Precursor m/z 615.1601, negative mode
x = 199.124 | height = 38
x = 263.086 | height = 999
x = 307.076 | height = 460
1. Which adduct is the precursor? [2M-H]-
2. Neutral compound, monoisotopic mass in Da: 308.0831
3. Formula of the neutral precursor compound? C14H16N2O4S
4. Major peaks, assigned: 307.076 C14H15N2O4S-; 263.086 C13H15N2O2S-
5. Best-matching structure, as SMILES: Cc1cc(S(=O)(=O)N2CCCC(C(=O)O)C2)ccc1C#N
6. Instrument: Bruker timsTOF Pro 2
7. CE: 40 eV
8. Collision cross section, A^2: 230.8
